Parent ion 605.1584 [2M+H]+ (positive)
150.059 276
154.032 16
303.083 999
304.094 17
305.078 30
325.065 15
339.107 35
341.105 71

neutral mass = 302.0759
formula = C12H18N2O3S2
groups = sulfone, urea, thiophene
smiles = O=C(NCCc1cccs1)NC1CCCS(=O)(=O)C1
instrument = Bruker timsTOF Pro 2
collision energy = 20 eV
ccs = 233.7
